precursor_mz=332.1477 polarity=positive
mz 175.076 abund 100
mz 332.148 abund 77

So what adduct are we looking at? [M+H]+. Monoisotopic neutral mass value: 331.1395. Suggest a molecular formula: C16H20F3NO3. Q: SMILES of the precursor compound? c1ccc2c(c1C(=O)NC(CC)C(O)C(F)(F)F)OCC2(C)C. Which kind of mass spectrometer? Bruker timsTOF Pro 2. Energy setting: 20 eV.
